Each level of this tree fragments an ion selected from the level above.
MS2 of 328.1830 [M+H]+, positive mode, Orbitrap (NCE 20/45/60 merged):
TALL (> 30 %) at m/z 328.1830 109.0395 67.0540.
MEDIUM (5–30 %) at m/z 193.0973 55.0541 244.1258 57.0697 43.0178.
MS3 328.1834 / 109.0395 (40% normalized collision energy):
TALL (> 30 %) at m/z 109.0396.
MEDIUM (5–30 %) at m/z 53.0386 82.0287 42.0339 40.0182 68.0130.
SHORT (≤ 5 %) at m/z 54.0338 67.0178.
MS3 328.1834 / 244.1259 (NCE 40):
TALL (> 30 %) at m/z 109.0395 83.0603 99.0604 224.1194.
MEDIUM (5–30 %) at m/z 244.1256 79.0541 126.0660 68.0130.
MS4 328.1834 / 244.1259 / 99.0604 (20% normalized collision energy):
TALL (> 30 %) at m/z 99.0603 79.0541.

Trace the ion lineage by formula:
C16H24F2N3O2+, minus C11H19F2NO gives C5H5N2O+
C16H24F2N3O2+, minus C5H8O gives C11H16F2N3O+, minus C5H8FN3O gives C6H8F+
1. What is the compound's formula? C16H23F2N3O2
2. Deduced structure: C1(NC(=O)c2cnn(C3CCOCC3)c2C)CCC(F)(F)CC1
3. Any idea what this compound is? N-(4,4-difluorocyclohexyl)-5-methyl-1-(oxan-4-yl)-1H-pyrazole-4-carboxamide
